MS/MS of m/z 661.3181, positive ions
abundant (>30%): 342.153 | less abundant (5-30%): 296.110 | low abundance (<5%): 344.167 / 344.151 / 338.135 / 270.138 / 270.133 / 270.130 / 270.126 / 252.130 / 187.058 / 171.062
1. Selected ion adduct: [2M+Na]+
2. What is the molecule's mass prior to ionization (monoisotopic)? 319.1644
3. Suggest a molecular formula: C15H21N5O3
4. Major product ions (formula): 342.153 C15H21N5NaO3+
5. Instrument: Bruker timsTOF Pro 2
6. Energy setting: 60 eV
7. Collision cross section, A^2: 247.7
